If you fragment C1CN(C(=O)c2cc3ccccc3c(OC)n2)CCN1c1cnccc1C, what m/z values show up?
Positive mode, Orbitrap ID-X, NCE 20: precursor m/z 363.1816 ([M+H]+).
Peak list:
176.071   18%
186.055   2% [C11H8NO2+]
204.066   84%
229.097   15% [C13H13N2O2+]
320.139   4% [C19H18N3O2+]
363.181   100% [C21H23N4O2+]
